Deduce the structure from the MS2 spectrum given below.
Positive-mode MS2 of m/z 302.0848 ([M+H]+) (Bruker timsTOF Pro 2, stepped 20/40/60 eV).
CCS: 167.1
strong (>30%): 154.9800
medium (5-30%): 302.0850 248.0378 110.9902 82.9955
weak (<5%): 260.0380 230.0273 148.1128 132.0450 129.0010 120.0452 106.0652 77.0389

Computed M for [M+H]+: 302.0848 - 1.0073 = 301.0775
46 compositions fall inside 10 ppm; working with C16H15NO3S (+0.9 ppm; RDBE 10).
Fragment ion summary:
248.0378 C12H10NO3S+, loss of C4H6
230.0273 C12H8NO2S+, loss of C4H8O
154.9800 C6H3O3S+, loss of C10H13N
110.9902 C5H3OS+, loss of C11H13NO2
82.9955 C4H3S+, loss of C12H13NO3
Best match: O=C(c1ccc(C(=O)O)s1)N(CC1CC1)c1ccccc1 [C16H15NO3S]
